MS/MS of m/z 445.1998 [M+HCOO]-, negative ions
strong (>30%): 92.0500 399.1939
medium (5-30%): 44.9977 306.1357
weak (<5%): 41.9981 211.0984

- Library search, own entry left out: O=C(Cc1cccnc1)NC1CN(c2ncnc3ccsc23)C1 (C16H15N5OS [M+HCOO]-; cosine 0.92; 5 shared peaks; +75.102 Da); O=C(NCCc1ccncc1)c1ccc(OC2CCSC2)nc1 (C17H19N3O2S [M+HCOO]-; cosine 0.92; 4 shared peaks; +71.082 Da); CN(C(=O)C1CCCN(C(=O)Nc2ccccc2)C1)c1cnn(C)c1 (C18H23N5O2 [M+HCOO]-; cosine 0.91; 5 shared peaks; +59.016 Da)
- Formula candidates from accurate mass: C17H29ClF4N4 (-0.2 ppm), C25H27F3O (+0.5 ppm), C23H24N6O (+1.1 ppm), C15H28N8O3S (+2.7 ppm), C18H34ClFO6 (-3.0 ppm); 45 CHNOPSFCl formulas within 5 ppm
- Molecular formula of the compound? C23H24N6O
- Formula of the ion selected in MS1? C24H25N6O3-
- Annotate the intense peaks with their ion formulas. 399.1939 C23H23N6O-; 306.1357 C17H16N5O-; 92.0500 C6H6N-
- Any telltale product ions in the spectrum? 41.9981 = cyanate
- Please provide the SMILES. O=C(Nc1ccccc1)N1CCC(Nc2nc(-c3cccnc3)nc3c2CCC3)C1
- Instrument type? Orbitrap ID-X
- Collision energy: merged NCE 15/20/60
